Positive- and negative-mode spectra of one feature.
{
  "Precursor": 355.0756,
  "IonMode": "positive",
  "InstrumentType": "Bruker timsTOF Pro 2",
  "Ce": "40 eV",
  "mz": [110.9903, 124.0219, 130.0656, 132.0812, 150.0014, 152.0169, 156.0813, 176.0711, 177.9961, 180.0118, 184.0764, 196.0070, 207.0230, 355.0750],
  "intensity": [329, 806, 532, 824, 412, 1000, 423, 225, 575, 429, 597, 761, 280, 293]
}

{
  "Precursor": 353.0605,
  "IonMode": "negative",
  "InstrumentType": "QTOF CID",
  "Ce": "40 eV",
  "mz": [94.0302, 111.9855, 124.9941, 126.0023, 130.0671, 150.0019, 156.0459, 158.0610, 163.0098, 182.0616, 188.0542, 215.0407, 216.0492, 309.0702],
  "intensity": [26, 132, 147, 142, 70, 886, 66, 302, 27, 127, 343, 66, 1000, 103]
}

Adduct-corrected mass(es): 354.0683 from 355.0756 as [M+H]+, 354.0678 from 353.0605 as [M-H]-.
Identify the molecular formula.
C18H14N2O4S
Peak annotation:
from the [M-H]- precursor, 309.0702 C17H13N2O2S-, 158.0610 C10H8NO-, 150.0019 C7H4NOS-, 124.9941 C5H3NOS-, 111.9855 C4H2NOS-
Best-matching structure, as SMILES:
c12ccccc1CC(C(=O)O)N(C(=O)c1cnc(-c3ccco3)s1)C2
Compound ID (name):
2-[2-(furan-2-yl)-1,3-thiazole-5-carbonyl]-1,2,3,4-tetrahydroisoquinoline-3-carboxylic acid
